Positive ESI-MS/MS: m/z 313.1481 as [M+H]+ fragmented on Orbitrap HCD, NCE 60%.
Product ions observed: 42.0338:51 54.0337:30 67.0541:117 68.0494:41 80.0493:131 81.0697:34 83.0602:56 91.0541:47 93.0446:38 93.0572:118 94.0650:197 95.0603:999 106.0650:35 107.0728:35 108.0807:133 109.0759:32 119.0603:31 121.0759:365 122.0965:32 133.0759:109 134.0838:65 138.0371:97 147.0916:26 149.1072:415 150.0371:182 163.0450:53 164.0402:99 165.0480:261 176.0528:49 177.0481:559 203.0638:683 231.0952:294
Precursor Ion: C17H21N4S+
Fragments: 203.0638 C11H11N2S+, 177.0481 C9H9N2S+, 95.0603 C5H7N2+
Formula: C17H20N4S
Smiles: c1ccc(C)c2nc(N3CCCCC3c3cnn(C)c3)sc12
